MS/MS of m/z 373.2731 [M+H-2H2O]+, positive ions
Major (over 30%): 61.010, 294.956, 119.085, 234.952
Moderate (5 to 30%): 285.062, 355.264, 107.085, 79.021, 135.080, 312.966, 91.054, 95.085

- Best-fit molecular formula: C24H40O5
- Write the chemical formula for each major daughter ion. 355.264 C24H35O2+; 135.080 C9H11O+; 119.085 C9H11+; 107.085 C8H11+; 95.085 C7H11+; 91.054 C7H7+
- To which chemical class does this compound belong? Bile acids, alcohols and derivatives
- Natural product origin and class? Terpenoids / Steroids
- What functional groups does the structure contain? carboxylic acid, alcohol, steroid-type tetracycle
- Structure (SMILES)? CC(CCC(=O)O)C1CCC2C3C(O)CC4CC(O)CCC4(C)C3CC(O)C12C
- Instrument: Orbitrap ID-X
- Which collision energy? NCE 20/30/60 merged
